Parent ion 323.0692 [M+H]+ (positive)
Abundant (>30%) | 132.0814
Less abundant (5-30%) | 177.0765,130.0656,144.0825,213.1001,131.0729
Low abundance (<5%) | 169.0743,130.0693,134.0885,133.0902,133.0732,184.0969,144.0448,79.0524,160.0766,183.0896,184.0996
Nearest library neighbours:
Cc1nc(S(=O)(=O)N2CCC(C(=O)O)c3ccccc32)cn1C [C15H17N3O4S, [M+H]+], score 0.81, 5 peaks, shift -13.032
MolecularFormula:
C14H14N2O5S
Q: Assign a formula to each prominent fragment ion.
133.0902 C9H11N+, 132.0814 C9H10N+, 131.0729 C9H9N+, 130.0656 C9H8N+
rdbe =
9
Assigned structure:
O=C(O)C1CCN(S(=O)(=O)Cc2ccon2)c2ccccc21
Instrument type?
Bruker timsTOF Pro 2
Energy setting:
40 eV
Collision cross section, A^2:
165.3
